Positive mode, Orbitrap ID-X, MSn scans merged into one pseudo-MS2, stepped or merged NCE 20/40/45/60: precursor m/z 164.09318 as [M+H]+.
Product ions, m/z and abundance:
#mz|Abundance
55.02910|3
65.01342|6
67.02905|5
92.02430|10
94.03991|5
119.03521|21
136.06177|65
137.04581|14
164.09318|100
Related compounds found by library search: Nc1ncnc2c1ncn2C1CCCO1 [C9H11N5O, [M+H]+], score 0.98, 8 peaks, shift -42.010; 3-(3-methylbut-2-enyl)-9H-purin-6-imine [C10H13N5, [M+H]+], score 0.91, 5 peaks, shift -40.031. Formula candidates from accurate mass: C7H9N5 (+0.7 ppm). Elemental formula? C7H9N5. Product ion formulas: 136.06177 C5H6N5+; 119.03521 C5H3N4+. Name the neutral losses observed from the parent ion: C2H4 (ethylene) to 136.06177. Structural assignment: CCn1cnc2c(N)ncnc21. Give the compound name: 9-Ethyladenine.
